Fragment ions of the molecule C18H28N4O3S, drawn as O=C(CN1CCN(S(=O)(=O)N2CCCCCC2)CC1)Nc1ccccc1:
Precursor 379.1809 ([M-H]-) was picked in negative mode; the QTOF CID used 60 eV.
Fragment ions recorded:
92.0514 [1.00] "C6H6N-";
125.0729 [0.52] "C6H9N2O-";
64.9721 [0.33] "HO2S-";
202.0976 [0.23] "C11H12N3O-";
132.0465 [0.23] "C8H6NO-";
177.0702 [0.17] "C6H13N2O2S-";
63.9631 [0.17] "O2S-";
92.0556 [0.13] "C3H10NS-"
